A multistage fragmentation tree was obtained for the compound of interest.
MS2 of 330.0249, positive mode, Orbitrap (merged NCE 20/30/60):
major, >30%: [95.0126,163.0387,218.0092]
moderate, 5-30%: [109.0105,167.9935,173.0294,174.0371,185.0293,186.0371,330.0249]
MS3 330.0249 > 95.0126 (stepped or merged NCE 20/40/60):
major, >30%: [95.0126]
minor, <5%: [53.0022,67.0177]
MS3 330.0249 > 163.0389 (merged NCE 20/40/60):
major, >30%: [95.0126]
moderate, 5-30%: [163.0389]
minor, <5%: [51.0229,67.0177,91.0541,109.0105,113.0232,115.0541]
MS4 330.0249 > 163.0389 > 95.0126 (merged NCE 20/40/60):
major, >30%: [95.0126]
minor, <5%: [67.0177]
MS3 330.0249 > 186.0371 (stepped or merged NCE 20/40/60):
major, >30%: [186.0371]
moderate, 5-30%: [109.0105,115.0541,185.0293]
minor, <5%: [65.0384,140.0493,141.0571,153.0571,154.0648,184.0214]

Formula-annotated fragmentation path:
C16H12NO3S2+ -(C11H9NOS2)-> C5H3O2+
C16H12NO3S2+ -(C7H5NS2)-> C9H7O3+ -(C4H4O)-> C5H3O2+
1. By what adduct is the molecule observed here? [M+H]+
2. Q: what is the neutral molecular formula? C16H11NO3S2
3. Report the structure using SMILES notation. O=C(OCC#CCSc1nc2ccccc2s1)c1ccco1
